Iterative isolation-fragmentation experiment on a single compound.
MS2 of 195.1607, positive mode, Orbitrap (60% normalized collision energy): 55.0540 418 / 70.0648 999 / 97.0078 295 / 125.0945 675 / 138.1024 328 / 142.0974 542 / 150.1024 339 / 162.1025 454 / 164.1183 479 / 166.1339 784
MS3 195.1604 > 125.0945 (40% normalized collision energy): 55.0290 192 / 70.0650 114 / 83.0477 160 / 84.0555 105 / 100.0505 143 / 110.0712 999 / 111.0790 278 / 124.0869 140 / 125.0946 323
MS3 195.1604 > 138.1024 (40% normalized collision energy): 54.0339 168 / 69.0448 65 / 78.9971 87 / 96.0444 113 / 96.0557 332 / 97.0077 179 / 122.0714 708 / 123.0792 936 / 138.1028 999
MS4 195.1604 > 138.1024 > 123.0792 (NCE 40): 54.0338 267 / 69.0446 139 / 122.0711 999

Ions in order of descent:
C10H19N4+ -(C4H8N)-> C6H11N3+
C10H19N4+ -(C3H7N)-> C7H12N3+ -(CH3)-> C6H9N3+
Adduct	[M+H]+
Formula	C10H18N4
Smiles	CC(C)c1nnc2n1CC(CN)CC2
